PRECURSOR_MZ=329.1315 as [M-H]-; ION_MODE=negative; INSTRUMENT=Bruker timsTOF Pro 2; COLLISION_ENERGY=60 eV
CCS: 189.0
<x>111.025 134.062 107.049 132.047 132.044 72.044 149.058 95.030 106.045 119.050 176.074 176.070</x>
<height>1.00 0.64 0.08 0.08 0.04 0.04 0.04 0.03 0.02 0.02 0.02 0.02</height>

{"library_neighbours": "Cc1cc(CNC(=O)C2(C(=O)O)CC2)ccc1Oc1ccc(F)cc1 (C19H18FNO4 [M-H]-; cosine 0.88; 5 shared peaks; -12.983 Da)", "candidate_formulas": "C20H23ClO2 (+0.4 ppm), C18H19FN2O3 (+2.4 ppm), C16H18F4N2O (+9.8 ppm); 61 CHNOPSFCl formulas within 10 ppm", "formula": "C18H19FN2O3", "fragments": "132.044 C8H6NO-, 111.025 C6H4FO-, 107.049 C7H7O-", "smiles": "CNC(=O)CC(=O)NCc1ccc(Oc2ccc(F)cc2)c(C)c1", "name": "N'-{[4-(4-fluorophenoxy)-3-methylphenyl]methyl}-N-methylpropanediamide"}
